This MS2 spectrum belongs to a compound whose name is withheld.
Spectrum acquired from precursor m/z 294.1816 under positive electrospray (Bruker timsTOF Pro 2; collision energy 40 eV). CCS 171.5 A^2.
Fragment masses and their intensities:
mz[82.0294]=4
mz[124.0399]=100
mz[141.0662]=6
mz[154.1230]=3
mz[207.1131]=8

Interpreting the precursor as [M+H]+ gives M = 294.1816 - 1.0073, i.e. 293.1743 Da.
Within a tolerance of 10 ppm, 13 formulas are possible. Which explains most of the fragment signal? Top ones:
C15H23N3O3 +1.3 ppm, 100%
C10H24ClN7O +4.2 ppm, 92%
C9H24N7O2P +4.8 ppm, 17%
C8H20FN9O2 +6.6 ppm, 15%
Looks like C15H23N3O3 is the answer: fragments fit, +1.3 ppm, RDBE 6.
Key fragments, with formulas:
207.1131 C11H15N2O2+, loss of C4H9NO
141.0662 C6H9N2O2+, loss of C9H15NO
124.0399 C6H6NO2+, loss of C9H18N2O
82.0294 C4H4NO+, loss of C11H20N2O2
Structural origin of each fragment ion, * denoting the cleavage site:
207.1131 *C1CCCC1NC(=O)c1nc(C)oc1C
141.0662 *NC(=O)c1nc(C)oc1C
124.0399 *C(=O)c1nc(C)oc1C
The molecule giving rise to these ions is Cc1nc(C(=O)NC2CCCC2N2CCC(O)C2)c(C)o1 (C15H23N3O3).
